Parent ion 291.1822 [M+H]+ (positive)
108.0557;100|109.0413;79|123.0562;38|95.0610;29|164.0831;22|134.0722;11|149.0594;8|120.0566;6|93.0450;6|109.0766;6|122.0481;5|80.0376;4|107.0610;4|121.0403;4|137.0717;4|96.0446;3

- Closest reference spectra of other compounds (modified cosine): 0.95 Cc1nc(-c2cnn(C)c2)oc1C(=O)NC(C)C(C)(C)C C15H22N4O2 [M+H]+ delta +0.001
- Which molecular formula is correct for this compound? C15H22N4O2
- Report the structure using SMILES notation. CCN(C(=O)c1oc(-c2cnn(C)c2)nc1C)C(C)(C)C
- Instrument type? Bruker timsTOF Pro 2
- Energy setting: 60 eV
- CCS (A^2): 174.4
